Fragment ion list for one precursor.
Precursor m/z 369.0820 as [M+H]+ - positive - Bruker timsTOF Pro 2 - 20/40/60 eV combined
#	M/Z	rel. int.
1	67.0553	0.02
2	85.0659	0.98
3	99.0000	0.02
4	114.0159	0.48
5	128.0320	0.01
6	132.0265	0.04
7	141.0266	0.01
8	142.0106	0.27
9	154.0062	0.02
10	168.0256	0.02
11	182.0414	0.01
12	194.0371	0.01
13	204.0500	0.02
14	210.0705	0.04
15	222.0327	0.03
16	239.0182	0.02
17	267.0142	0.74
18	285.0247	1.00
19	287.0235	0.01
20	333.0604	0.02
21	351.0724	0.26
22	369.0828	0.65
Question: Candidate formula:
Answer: C17H15ClF2N2O3
Question: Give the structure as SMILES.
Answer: O=C(Nc1cc(Cl)ccc1OCC1CCCO1)c1ncc(F)cc1F
